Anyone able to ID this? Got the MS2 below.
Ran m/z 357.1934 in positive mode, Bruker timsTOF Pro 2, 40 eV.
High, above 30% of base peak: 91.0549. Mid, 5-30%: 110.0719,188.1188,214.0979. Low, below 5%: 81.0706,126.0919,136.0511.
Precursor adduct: [M+H]+. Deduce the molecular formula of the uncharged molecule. C19H24N4O3. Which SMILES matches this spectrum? Cc1cc(NC(=O)NC2CCC(C(=O)O)CC2)n(Cc2ccccc2)n1.
